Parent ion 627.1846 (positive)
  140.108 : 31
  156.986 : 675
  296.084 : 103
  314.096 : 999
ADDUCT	[2M+H]+
NEUTRAL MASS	313.0881
FORMULA	C15H17ClFNO3
PRECURSOR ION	C30H35Cl2F2N2O6+
FRAGMENTS	314.096 C15H18ClFNO3+, 296.084 C15H16ClFNO2+, 156.986 C7H3ClFO+, 140.108 C8H14NO+
NAME	3-[1-(4-chloro-2-fluorobenzoyl)piperidin-2-yl]propanoic acid
SMILES	O=C(O)CCC1CCCCN1C(=O)c1ccc(Cl)cc1F
INSTRUMENT	Bruker timsTOF Pro 2
COLLISION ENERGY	20/40/60 eV combined
CCS	229.4
